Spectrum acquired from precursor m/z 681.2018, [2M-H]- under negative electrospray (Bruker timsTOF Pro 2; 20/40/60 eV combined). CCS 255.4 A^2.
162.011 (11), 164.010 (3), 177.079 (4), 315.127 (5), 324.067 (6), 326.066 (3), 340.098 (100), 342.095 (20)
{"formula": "C17H16ClN5O", "groups": "amide; benzene ring; pyridine; aryl chloride", "smiles": "Cc1nc2n(n1)CC(NC(=O)c1ccnc3cc(Cl)ccc13)CC2"}
